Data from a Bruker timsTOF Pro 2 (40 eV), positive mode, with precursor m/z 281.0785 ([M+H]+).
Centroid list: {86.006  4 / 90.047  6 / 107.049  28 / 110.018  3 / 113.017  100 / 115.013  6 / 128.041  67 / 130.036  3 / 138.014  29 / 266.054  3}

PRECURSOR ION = C13H17N2OS2+
FORMULA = C13H16N2OS2
SMILES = CCc1cnc(NCc2ccc(S(C)=O)cc2)s1
